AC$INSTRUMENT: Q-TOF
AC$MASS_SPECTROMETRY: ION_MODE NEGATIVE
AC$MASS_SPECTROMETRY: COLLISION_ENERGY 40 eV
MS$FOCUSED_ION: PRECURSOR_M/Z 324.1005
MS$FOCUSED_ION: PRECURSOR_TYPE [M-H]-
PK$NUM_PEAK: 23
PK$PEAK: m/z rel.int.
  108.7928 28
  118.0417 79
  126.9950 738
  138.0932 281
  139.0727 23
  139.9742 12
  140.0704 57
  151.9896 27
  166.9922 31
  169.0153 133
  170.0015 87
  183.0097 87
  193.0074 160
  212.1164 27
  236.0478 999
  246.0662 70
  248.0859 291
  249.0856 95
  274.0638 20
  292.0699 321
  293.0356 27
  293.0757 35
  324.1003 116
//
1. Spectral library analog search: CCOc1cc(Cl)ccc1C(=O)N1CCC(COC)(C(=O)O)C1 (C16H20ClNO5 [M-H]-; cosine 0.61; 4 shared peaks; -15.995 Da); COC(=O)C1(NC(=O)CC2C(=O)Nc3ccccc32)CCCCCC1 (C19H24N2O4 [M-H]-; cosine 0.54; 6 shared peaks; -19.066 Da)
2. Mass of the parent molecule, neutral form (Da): 325.1081
3. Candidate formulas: C16H20ClNO4 (-1.0 ppm), C9H19N5O6S (+6.7 ppm), C9H20Cl2F3N5 (+9.2 ppm); 56 CHNOPSFCl formulas within 10 ppm
4. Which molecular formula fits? C16H20ClNO4
5. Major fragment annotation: 248.0859 C14H15ClNO-, 236.0478 C12H11ClNO2-, 193.0074 C10H6ClO2-, 170.0015 C7H5ClNO2-, 166.9922 C8H4ClO2-, 140.0704 C7H10NO2-, 138.0932 C8H12NO-, 126.9950 C6H4ClO-
6. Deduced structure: C1CC(CCC(=O)O)CN(C(=O)c2ccc(Cl)cc2OC)C1
